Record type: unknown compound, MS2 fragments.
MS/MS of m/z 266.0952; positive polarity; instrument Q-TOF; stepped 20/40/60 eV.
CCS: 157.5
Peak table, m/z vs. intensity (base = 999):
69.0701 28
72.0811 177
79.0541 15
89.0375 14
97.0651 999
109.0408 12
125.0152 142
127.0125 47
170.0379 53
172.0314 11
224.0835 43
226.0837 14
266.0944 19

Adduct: [M+H-H2O]+
Formula: C14H18ClNO3
Smiles: CCC(C)(CC(=O)O)NC(=O)Cc1cccc(Cl)c1
